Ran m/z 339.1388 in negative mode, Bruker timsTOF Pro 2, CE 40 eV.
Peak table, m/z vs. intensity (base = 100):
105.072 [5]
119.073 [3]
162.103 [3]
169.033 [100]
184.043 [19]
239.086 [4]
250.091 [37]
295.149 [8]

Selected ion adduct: [M-H]-
Determine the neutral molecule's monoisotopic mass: 340.1457
Precursor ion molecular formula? C16H23N2O4S-
What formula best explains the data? C16H24N2O4S
Total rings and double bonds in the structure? 6
Functional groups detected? carboxylic acid, tertiary amine, sulfonamide, benzene ring, piperidine
Resolved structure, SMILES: CCc1ccc(S(=O)(=O)N2CC(C(=O)O)CC(N(C)C)C2)cc1
